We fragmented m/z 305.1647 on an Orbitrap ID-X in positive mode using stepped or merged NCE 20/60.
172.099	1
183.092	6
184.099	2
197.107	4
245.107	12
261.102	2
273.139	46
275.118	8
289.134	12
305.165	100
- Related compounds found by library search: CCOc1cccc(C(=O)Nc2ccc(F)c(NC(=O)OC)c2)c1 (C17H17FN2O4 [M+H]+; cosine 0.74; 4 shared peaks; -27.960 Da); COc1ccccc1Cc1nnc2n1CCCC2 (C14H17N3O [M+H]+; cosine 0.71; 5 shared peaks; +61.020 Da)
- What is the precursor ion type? [M+H]+
- Possible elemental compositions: C20H20N2O (-0.5 ppm), C10H18F2N8O (+0.9 ppm), C12H22ClFN6 (-1.4 ppm), C12H24N4O3S (+1.7 ppm), C13H17FN8 (+4.6 ppm); 11 CHNOPSFCl formulas within 5 ppm
- Formula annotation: C20H20N2O
- Assigned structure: COc1ccccc1Nc1c2c(nc3ccccc13)CCCC2
- Name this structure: N-(2-methoxyphenyl)-1,2,3,4-tetrahydroacridin-9-amine
